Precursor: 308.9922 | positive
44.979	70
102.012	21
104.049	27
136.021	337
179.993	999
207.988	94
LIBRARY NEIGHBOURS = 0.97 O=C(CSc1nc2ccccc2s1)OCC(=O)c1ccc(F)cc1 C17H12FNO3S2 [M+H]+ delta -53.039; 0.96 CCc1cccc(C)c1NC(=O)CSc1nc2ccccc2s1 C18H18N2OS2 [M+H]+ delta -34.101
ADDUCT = [M+H]+
FORMULA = C11H8N4OS3
PRECURSOR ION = C11H9N4OS3+
FRAGMENTS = 207.988 C9H6NOS2+; 179.993 C8H6NS2+; 136.021 C7H6NS+; 44.979 CHS+
GROUPS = amide, thioether, benzene ring, thiazole
SMILES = O=C(CSc1nc2ccccc2s1)Nc1nncs1
NAME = 2-(1,3-benzothiazol-2-ylsulfanyl)-N-(1,3,4-thiadiazol-2-yl)acetamide
INSTRUMENT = Orbitrap ID-X
COLLISION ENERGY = NCE 60%
